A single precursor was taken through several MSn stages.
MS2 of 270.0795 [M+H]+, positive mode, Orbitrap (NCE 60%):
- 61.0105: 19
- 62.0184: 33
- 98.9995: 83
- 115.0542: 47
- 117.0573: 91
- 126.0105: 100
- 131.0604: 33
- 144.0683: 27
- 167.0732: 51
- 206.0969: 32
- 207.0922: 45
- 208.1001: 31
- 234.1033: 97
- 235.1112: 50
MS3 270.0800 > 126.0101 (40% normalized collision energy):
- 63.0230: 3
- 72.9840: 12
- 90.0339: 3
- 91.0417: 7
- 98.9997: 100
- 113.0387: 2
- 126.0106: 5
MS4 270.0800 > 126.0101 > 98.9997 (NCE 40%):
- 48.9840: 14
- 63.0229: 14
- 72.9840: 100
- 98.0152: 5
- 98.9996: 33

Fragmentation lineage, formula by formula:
C15H13ClN3+ -(C9H8N2)-> C6H5ClN+ -(CHN)-> C5H4Cl+
Composition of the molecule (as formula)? C15H12ClN3. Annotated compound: GKI-1. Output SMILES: Clc1ccc(Nc2cccc(-c3cn[nH]c3)c2)cc1.
